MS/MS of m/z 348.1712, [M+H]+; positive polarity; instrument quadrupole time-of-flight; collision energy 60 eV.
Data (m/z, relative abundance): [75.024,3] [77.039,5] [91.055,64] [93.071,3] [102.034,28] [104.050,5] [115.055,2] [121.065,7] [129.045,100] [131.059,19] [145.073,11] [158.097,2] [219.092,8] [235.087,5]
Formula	C21H21N3O2
Smiles	COc1ccccc1CC1CCCN1C(=O)c1cnc2ccccc2n1
Name	2-{2-[(2-methoxyphenyl)methyl]pyrrolidine-1-carbonyl}quinoxaline
